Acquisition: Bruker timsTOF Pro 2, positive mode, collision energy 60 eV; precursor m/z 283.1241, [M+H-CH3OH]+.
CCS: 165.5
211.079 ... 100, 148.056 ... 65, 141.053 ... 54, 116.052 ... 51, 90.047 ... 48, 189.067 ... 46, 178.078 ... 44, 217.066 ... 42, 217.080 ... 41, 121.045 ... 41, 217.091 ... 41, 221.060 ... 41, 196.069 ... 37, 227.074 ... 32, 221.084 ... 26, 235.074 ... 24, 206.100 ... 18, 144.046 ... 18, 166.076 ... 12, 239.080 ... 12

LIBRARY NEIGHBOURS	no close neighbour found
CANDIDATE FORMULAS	C18H19FN2O2 (-0.1 ppm), C8H17F3N8O2 (+1.2 ppm), C13H28ClO4P (+5.3 ppm); 40 CHNOPSFCl formulas within 10 ppm
FORMULA	C18H19FN2O2
FRAGMENTS	211.079 C14H10FN+, 148.056 C9H7FN+, 90.047 C7H6+
SMILES	c12ccc(NC(=O)c3ccccc3COC)c(F)c1CCNC2
